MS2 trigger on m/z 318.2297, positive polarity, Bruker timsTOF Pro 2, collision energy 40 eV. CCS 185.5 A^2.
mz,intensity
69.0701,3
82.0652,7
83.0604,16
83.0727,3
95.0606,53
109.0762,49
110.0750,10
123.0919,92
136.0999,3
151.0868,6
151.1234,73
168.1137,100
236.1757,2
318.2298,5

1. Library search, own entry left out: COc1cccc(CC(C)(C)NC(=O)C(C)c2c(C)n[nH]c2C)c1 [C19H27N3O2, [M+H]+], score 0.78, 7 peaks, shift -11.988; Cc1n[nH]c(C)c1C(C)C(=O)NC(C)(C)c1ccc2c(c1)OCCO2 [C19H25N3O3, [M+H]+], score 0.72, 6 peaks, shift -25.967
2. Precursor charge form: [M+H]+
3. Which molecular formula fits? C17H27N5O
4. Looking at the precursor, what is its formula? C17H28N5O+
5. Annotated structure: Cc1nn(C)c(C)c1CC(=O)NC(c1cnn(C)c1)C(C)(C)C
